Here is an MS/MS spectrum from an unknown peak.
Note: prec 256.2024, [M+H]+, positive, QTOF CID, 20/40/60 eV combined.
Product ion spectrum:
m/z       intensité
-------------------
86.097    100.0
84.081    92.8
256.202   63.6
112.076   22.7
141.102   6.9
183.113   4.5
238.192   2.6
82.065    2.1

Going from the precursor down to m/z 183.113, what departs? C4H11N
Formula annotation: C13H25N3O2
Identify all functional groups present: amide, alcohol, tertiary amine, piperazine
Please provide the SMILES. C1CN(CC(C)O)CCN1C(=O)CN(C)C1CC1
